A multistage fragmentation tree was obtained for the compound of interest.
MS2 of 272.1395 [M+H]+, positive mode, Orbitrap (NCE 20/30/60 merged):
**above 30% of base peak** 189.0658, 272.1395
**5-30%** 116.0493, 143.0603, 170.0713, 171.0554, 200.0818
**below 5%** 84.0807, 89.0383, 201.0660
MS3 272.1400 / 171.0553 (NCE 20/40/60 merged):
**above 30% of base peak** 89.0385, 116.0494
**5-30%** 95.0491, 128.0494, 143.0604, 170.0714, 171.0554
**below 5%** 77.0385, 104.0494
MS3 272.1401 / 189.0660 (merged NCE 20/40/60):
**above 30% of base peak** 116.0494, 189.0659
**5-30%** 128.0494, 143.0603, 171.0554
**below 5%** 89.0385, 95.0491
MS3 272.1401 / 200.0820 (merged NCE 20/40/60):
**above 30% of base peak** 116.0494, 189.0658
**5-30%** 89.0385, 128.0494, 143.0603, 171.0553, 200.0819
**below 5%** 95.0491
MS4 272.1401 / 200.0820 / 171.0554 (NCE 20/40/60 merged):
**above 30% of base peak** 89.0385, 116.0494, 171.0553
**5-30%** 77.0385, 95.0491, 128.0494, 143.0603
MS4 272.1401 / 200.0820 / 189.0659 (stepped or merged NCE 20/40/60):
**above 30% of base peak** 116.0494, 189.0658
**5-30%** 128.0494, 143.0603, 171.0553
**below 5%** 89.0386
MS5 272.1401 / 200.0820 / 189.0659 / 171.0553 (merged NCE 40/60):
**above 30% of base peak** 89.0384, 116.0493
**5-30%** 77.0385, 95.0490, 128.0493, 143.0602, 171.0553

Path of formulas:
C15H18N3O2+, minus C5H11NO gives C10H7N2O+
C15H18N3O2+, minus C4H8O gives C11H10N3O+, minus CH3N gives C10H7N2O+
FORMULA	C15H17N3O2
SMILES	CC1(CNC(=O)c2cnc(-c3ccccc3)[nH]2)COC1
